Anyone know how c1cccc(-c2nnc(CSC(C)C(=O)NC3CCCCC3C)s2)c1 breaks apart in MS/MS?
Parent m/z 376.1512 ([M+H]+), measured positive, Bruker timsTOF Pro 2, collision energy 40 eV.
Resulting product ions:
97.102[0.28] (C7H13+);
104.017[0.38] (C3H6NOS+);
121.011[0.28];
175.033[0.98] (C9H7N2S+);
177.049[0.58] (C9H9N2S+);
207.005[0.54] (C9H7N2S2+);
235.037[1.00] (C11H11N2S2+);
262.048[0.08] (C12H12N3S2+)
Ion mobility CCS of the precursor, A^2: 194.2
